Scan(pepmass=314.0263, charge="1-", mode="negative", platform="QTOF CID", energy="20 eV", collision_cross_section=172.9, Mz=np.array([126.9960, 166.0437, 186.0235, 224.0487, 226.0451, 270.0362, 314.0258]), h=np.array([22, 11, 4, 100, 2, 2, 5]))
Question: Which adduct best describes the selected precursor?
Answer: [M-H]-
Question: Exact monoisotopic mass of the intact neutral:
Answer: 315.0332
Question: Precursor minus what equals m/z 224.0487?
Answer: C2H2O2S
Question: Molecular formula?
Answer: C13H14ClNO4S
Question: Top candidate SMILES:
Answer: O=C(COc1ccc(Cl)cc1)NC1(C(=O)O)CCSC1
